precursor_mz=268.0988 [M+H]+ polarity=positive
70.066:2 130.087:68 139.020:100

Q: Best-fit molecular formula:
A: C13H14FNO4
Q: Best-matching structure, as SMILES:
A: COC(=O)CN(C(=O)c1ccc(O)cc1F)C1CC1
Q: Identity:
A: methyl 2-[N-cyclopropyl-1-(2-fluoro-4-hydroxyphenyl)formamido]acetate
Q: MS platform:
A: Bruker timsTOF Pro 2
Q: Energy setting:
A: 20 eV
Q: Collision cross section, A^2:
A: 221.2
